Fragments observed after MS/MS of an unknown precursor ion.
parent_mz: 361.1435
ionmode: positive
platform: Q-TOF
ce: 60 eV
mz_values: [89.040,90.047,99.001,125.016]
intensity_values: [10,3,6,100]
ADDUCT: [M+H]+
NEUTRAL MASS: 360.1353
PRECURSOR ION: C18H22ClN4O2+
FRAGMENTS: 125.016 C7H6Cl+; 90.047 C7H6+; 89.040 C7H5+
DIAGNOSTIC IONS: 125.016 = chlorobenzyl
FORMULA: C18H21ClN4O2
RDBE: 10
GROUPS: amide; tertiary amine; benzene ring; piperidine; aryl chloride
SMILES: Cn1nc(C(=O)NC2CCN(Cc3ccc(Cl)cc3)CC2)ccc1=O
NAME: N-{1-[(4-chlorophenyl)methyl]piperidin-4-yl}-1-methyl-6-oxo-1,6-dihydropyridazine-3-carboxamide
